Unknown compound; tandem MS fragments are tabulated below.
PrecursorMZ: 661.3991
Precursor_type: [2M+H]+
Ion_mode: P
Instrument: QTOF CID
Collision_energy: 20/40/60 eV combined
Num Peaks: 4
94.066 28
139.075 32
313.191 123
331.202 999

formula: C19H26N2O3
name: rac-1-[(3aR,6aS)-hexahydro-2H-cyclopenta[b]furan-3a-carbonyl]-4-[(pyridin-4-yl)methyl]piperidin-4-ol
smiles: O=C(N1CCC(O)(Cc2ccncc2)CC1)C12CCCC1OCC2
